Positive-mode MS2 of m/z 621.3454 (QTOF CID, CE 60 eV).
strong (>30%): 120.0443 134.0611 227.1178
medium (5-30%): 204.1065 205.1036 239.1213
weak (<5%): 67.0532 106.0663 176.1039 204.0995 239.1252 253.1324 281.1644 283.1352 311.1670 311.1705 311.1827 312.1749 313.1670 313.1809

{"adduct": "[2M+H]+", "formula": "C19H22N2O2", "precursor_ion": "C38H45N4O4+", "name": "N-methyl-3-[(oxan-4-yl)amino]-N-phenylbenzamide", "smiles": "CN(C(=O)c1cccc(NC2CCOCC2)c1)c1ccccc1"}
